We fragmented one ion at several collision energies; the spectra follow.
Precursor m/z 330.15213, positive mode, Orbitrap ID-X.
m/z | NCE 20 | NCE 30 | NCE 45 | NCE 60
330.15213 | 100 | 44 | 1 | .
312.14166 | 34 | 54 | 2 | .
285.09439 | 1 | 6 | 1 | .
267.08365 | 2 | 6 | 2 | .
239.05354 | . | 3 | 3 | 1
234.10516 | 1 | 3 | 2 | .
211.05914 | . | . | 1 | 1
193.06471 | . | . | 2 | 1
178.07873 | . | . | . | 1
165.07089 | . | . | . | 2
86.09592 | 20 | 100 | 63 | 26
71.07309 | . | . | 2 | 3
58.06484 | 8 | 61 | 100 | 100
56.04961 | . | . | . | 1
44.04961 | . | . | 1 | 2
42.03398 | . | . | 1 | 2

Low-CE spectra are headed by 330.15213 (C19H24NO2S+); high-CE spectra are headed by 58.06484 (C3H8N+).
ADDUCT	[M+H]+
FRAGMENTS	312.14166 C19H22NOS+, 86.09592 C5H12N+, 58.06484 C3H8N+
FORMULA	C19H23NO2S
SMILES	CN(C)CCCOc1ccc2c(c1)Sc1ccccc1CC2O
